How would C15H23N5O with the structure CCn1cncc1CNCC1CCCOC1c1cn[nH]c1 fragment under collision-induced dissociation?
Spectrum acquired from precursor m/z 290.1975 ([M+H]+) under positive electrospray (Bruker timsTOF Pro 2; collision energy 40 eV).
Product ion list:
|Product m/z|abundance|
|-----|-----|
|69.045|247|
|81.045|257|
|82.053|85|
|97.077|999|
|109.076|831|
|121.076|44|
|138.103|167|
|151.087|125|
